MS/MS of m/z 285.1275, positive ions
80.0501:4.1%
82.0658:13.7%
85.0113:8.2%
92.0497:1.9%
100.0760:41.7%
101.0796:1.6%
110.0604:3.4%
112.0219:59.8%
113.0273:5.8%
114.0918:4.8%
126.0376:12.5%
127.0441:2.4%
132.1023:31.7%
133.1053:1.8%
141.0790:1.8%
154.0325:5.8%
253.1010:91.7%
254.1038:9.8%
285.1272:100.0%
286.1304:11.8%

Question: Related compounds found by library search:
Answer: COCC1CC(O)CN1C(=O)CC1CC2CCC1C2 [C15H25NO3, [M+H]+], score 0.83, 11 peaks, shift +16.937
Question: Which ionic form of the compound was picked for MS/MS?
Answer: [M+H]+
Question: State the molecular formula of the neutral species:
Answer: C13H20N2O3S
Question: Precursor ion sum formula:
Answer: C13H21N2O3S+
Question: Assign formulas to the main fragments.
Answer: 253.1010 C12H17N2O2S+; 112.0219 C5H6NS+; 100.0760 C5H10NO+
Question: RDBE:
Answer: 5
Question: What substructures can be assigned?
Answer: amide; alcohol; methoxy; pyrrolidine; thiazole
Question: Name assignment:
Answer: 1-[(2R,4R)-4-hydroxy-2-(methoxymethyl)pyrrolidin-1-yl]-3-(4-methyl-1,3-thiazol-5-yl)propan-1-one
Question: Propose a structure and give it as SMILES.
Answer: COCC1CC(O)CN1C(=O)CCc1scnc1C
Question: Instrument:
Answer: Bruker timsTOF Pro 2
Question: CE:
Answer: 20/40/60 eV combined
Question: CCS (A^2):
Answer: 167.6
